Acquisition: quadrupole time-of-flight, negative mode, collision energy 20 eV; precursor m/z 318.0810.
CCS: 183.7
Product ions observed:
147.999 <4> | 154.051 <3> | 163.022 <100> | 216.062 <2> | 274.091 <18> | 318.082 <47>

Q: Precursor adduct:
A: [M-H]-
Q: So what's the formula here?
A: C16H17NO4S
Q: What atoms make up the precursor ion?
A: C16H16NO4S-
Q: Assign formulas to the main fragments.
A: 274.091 C15H16NO2S-, 163.022 C9H7OS-, 147.999 C8H4OS-
Q: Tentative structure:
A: COc1ccc2cc(C(=O)NC(CC3CC3)C(=O)O)sc2c1
